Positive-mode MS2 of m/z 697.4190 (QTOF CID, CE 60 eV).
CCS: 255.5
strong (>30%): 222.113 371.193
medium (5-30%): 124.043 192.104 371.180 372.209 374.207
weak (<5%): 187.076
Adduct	[2M+H]+
Formula	C19H28N2O4
Fragments	222.113 C12H16NO3+
Groups	amide
Smiles	O=C(NC1CC12CCOCC2)C1CC1C(=O)NC1CC12CCOCC2
